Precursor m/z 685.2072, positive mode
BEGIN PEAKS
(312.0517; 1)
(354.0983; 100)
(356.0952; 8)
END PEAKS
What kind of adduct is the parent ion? [2M+Na]+. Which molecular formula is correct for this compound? C17H18ClN3O2. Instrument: Bruker timsTOF Pro 2. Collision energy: 40 eV. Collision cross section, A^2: 257.1.
